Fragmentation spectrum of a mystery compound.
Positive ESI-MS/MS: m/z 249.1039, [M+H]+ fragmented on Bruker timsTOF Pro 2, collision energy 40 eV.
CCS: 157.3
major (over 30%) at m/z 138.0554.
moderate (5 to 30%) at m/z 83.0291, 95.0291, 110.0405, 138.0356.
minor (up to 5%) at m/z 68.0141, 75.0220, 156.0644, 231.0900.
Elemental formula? C13H13FN2O2
Q: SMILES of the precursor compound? CC(C)c1cc(C(=O)Nc2cccc(F)c2)no1
